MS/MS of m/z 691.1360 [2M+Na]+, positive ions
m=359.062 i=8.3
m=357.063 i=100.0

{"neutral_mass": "334.0736", "formula": "C14H14N4O4S", "instrument": "Bruker timsTOF Pro 2", "collision_energy": "20/40/60 eV combined", "ccs": "250.1"}
